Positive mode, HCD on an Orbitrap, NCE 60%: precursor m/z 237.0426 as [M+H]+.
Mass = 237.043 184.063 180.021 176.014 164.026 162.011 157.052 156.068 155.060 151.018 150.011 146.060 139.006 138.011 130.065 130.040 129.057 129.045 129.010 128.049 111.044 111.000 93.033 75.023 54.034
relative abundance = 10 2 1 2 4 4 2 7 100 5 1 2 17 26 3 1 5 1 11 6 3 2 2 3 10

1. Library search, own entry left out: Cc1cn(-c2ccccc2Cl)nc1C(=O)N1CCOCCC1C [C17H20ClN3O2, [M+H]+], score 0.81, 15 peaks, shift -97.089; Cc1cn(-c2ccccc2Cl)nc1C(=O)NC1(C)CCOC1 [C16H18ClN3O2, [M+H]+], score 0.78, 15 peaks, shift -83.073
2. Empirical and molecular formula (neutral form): C11H9ClN2O2
3. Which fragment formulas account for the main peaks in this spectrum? 162.011 C9H5ClN+; 156.068 C10H8N2+; 155.060 C10H7N2+; 75.023 C6H3+
4. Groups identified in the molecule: carboxylic acid, benzene ring, pyrazole, aryl chloride
5. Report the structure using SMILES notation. Cc1cn(-c2ccccc2Cl)nc1C(=O)O
